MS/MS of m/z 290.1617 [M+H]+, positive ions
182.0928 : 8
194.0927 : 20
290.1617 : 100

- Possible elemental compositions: C9H22F3N5S (-1.3 ppm), C14H19N5O2 (+1.9 ppm), C14H27NOS2 (+3.5 ppm); 8 CHNOPSFCl formulas within 5 ppm
- Molecular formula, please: C14H19N5O2
- Write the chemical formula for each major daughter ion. 194.0927 C9H12N3O2+; 182.0928 C8H12N3O2+
- What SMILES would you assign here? COC(=O)C1CCc2nnc(Cn3nc(C)cc3C)n2C1
- MS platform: Orbitrap ID-X
- Energy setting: NCE 20
